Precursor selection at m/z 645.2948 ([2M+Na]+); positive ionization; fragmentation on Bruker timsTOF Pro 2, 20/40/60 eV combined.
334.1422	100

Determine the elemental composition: C19H21NO3
Which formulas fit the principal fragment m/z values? 334.1422 C19H21NNaO3+
